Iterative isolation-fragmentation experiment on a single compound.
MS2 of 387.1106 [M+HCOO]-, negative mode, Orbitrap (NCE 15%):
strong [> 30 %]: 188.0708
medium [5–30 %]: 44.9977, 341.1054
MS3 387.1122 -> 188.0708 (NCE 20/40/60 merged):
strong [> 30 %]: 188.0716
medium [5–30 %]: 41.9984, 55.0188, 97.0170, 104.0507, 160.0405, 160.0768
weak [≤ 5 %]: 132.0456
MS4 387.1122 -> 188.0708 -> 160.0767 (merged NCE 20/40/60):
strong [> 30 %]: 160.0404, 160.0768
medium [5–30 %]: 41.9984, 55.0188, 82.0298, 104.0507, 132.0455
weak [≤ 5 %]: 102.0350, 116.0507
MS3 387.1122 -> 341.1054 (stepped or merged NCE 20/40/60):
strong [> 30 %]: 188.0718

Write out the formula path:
C20H20ClN2O4- -(C9H10ClNO2)-> C11H10NO2- -(CO)-> C10H10NO-
C20H20ClN2O4- -(CH2O2)-> C19H18ClN2O2-
What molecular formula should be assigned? C19H19ClN2O2. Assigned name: N-benzyl-1-(3-chloro-2-methylphenyl)-5-oxopyrrolidine-3-carboxamide. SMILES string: C1C(=O)N(c2cccc(Cl)c2C)CC1C(=O)NCc1ccccc1.
